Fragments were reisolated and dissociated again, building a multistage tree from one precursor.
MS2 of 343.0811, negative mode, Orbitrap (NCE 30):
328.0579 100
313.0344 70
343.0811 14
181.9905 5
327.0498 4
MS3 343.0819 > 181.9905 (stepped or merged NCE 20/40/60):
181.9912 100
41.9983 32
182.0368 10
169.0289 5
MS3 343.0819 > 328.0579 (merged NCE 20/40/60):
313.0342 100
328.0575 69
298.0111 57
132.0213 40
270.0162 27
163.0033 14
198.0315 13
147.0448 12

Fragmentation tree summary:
C18H15O7- -(CH3)-> C17H12O7-
ADDUCT	[M-H]-
FORMULA	C18H16O7
CLASS	Phenylpropanoids and polyketides > Flavonoids > O-methylated flavonoids
SMILES	COc1ccc(-c2cc(=O)c3c(O)c(OC)c(O)cc3o2)cc1OC
NAME	Eupatilin
MAIN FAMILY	Asteraceae
